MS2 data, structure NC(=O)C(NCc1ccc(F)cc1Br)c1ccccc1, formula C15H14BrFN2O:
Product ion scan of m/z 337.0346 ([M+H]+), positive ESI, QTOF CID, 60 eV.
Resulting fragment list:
TALL [> 30 %]: m/z 186.956,108.038
MEDIUM [5–30 %]: m/z 107.030,106.066
SHORT [≤ 5 %]: m/z 79.056
